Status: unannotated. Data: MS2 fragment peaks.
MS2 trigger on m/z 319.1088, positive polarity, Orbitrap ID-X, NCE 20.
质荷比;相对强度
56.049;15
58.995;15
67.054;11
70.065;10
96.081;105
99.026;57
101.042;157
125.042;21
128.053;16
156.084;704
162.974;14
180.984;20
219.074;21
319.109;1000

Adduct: [M+H]+
Formula: C14H17F3N2OS
Groups: tertiary amine, thioether, pyridine, trifluoromethyl
Smiles: FC(F)(F)c1cc(OC2CN(C3CCSCC3)C2)ccn1
